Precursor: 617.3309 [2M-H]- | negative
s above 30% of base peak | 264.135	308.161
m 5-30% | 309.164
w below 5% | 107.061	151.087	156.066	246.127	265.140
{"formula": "C15H23N3O4", "rdbe": "6", "name": "rac-(5R,7S)-N-[4-(hydroxymethyl)oxan-4-yl]-5,7-dimethyl-1H,4H,5H,7H-pyrano[3,4-c]pyrazole-3-carboxamide", "smiles": "CC1Cc2c(C(=O)NC3(CO)CCOCC3)n[nH]c2C(C)O1", "instrument": "Bruker timsTOF Pro 2", "collision_energy": "60 eV", "ccs": "244.4"}
